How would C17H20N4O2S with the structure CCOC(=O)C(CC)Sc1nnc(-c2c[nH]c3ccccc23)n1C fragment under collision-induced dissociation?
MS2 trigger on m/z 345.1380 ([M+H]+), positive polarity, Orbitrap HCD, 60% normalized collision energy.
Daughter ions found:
231.0700	100	C11H11N4S+
133.0644	62
229.0544	52	C11H9N4S+
230.0620	16
117.0569	15	C8H7N+
131.0599	13
142.0522	13
157.0759	10
57.0444	8
158.0708	8
143.0600	7
148.0212	6
